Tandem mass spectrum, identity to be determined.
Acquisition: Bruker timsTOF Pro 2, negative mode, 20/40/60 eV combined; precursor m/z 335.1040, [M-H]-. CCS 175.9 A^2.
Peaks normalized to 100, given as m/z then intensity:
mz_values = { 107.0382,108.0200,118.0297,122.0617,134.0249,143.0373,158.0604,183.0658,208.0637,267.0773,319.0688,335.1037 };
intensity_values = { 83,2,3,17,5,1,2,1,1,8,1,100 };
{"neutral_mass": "336.1110", "formula": "C19H16N2O4", "rdbe": "13", "groups": "amide, methoxy, benzene ring, furan", "smiles": "N(C(=O)c1ccccc1NC(=O)c1ccco1)c1ccccc1OC", "name": "N-{2-[(2-methoxyphenyl)carbamoyl]phenyl}furan-2-carboxamide"}
